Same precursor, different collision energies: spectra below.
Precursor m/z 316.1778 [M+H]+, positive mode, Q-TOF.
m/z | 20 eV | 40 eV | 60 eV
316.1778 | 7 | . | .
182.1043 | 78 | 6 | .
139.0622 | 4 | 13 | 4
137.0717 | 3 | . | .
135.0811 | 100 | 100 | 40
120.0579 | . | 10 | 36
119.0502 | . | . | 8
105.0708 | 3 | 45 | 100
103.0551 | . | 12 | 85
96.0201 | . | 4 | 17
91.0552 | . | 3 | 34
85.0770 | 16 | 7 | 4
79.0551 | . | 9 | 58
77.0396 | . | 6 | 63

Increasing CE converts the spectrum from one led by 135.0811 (C9H11O+) to one led by 105.0708 (C8H9+).
FRAGMENTS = 182.1043 C7H12N5O+, 139.0622 C5H7N4O+, 135.0811 C9H11O+, 105.0708 C8H9+, 103.0551 C8H7+, 96.0201 C3H2N3O+, 91.0552 C7H7+, 85.0770 C4H9N2+
FORMULA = C16H21N5O2
SMILES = c1(OC)cccc(C(C)N2CCN(C(=O)c3c[nH]nn3)CC2)c1
NAME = 1-[1-(3-methoxyphenyl)ethyl]-4-(1H-1,2,3-triazole-4-carbonyl)piperazine
